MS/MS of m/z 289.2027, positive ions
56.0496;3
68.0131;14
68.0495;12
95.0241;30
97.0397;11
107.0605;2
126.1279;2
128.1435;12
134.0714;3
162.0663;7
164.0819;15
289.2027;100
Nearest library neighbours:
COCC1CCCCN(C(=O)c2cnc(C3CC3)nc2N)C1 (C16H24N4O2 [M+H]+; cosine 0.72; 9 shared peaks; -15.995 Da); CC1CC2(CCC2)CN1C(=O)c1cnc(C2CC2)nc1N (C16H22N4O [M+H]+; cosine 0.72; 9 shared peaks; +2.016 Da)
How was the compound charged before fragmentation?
[M+H]+
Neutral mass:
288.1950
Formula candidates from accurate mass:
C16H24N4O (+1.4 ppm), C13H25FN4O2 (-2.5 ppm), C15H29ClN2O (-4.9 ppm); 5 CHNOPSFCl formulas within 5 ppm
Molecular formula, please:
C16H24N4O
Q: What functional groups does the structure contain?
amide, piperidine, pyrimidine
Connectivity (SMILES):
CCC1(C)CCN(C(=O)c2cnc(C3CC3)nc2N)CC1
MS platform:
Orbitrap ID-X, MSn scans merged into one pseudo-MS2
Collision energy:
merged NCE 20/40/45/60
